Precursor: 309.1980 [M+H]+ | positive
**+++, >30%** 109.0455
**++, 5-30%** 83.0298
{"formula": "C17H25FN2O2", "diagnostic_ions": "109.0455 = fluorobenzyl", "rdbe": "6", "smiles": "C1CN(Cc2cccc(F)c2)CCC1NCC1(O)CCOC1", "instrument": "Bruker timsTOF Pro 2", "collision_energy": "60 eV", "ccs": "170.8"}
